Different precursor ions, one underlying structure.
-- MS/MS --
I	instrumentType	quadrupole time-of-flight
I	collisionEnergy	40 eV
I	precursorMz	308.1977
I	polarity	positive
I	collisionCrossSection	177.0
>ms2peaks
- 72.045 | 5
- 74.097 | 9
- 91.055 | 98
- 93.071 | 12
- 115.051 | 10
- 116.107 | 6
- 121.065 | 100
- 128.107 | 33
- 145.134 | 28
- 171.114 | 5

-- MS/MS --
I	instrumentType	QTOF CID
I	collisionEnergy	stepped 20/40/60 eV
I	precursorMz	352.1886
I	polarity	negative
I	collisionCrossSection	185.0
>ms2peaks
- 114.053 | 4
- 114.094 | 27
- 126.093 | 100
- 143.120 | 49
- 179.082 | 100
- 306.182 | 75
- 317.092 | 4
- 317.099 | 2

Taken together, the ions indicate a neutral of 307.1904 from 308.1977 as [M+H]+, 307.1904 from 352.1886 as [M+HCOO]-.
1. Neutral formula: C16H25N3O3
2. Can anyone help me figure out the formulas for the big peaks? from the [M+HCOO]- precursor, 306.182 C16H24N3O3-; 179.082 C9H11N2O2-; 143.120 C7H15N2O-; 126.093 C7H12NO-; 114.094 C6H12NO-
3. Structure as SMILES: CCC(C)NC(=O)CCNC(=O)NCc1ccccc1OC
